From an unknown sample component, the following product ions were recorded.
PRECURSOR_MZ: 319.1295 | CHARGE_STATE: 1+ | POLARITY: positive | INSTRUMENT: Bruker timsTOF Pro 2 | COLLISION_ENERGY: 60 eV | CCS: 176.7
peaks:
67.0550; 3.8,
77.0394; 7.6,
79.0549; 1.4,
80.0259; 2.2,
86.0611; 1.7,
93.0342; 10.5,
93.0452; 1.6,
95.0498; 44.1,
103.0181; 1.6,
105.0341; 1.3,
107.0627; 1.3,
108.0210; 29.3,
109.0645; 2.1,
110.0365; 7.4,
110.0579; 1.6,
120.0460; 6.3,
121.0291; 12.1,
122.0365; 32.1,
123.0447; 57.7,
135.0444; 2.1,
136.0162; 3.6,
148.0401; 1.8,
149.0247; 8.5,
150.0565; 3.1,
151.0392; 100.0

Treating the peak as [M+H]+ leaves a neutral of 319.1295 - 1.0073 = 318.1222 Da.
Formula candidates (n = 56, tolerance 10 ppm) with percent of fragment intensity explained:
C16H18N2O5 +2.0 ppm, 97%
C14H20F2N2O2S +2.7 ppm, 100%
C10H19N6O4P +5.3 ppm, 100%
C9H15FN8O4 +6.9 ppm, 100%
Coverage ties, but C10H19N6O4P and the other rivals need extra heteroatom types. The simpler C16H18N2O5 is right (+2.0 ppm; RDBE 9).
Explaining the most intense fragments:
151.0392 C8H7O3+, loss of C8H12N2O2
123.0447 C7H7O2+, loss of C9H12N2O3
122.0365 C7H6O2+, loss of C9H13N2O3
121.0291 C7H5O2+, loss of C9H14N2O3
95.0498 C6H7O+, loss of C10H12N2O4
Fragment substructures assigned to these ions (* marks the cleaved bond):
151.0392 *Oc1ccc(C(*)=O)cc1OC
123.0447 *Oc1ccc(*)cc1OC
122.0365 *Oc1ccc(*)cc1OC
121.0291 *Oc1ccc(*)cc1OC
Structure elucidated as c1(OCC(N)=O)ccc(C(=O)NCCc2ccco2)cc1OC; its formula is C16H18N2O5.
